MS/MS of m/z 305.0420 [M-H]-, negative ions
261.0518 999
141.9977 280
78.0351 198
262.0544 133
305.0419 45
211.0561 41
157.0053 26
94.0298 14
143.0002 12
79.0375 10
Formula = C11H12F2N2O4S
Neutral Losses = CO2 (carbon dioxide) to 261.0518
Smiles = c1nc(C(=O)O)ccc1S(=O)(=O)NCCC1CC1(F)F
Name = 5-{[2-(2,2-difluorocyclopropyl)ethyl]sulfamoyl}pyridine-2-carboxylic acid
Instrument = Bruker timsTOF Pro 2
Collision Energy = 20/40/60 eV combined
Ccs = 161.8
